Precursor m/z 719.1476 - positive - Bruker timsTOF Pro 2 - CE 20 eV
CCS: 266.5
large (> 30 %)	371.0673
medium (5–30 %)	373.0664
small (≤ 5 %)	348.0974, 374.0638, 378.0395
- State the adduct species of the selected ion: [2M+Na]+
- So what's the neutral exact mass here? 348.0780
- Give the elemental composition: C16H16N2O5S
